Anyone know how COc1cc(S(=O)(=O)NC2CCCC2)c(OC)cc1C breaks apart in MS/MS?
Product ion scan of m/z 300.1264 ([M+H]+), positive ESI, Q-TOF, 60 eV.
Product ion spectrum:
91.0548 1.00, 139.0768 0.41, 77.0392 0.35, 78.0474 0.28, 121.0289 0.19, 93.0338 0.18, 109.0637 0.15, 106.0414 0.15, 107.0494 0.14, 124.0529 0.13, 108.0579 0.12, 109.0300 0.06
